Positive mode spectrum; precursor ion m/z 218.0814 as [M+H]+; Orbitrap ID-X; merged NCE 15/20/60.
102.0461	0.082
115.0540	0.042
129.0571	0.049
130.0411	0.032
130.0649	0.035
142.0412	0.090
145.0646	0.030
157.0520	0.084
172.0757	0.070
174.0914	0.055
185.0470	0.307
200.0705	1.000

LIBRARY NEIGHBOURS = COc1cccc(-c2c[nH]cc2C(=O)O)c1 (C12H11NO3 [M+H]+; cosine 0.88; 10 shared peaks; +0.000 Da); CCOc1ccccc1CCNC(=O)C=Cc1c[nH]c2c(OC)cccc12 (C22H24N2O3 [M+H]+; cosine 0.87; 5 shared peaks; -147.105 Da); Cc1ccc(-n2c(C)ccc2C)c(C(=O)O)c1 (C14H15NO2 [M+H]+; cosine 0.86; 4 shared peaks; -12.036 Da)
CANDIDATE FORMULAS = C12H11NO3 (+1.1 ppm), C10H13F2NS (+2.1 ppm), C7H14F3NOS (-3.2 ppm), C9H12FNO4 (-4.2 ppm)
FORMULA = C12H11NO3
SMILES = COc1ccccc1-c1c[nH]cc1C(=O)O
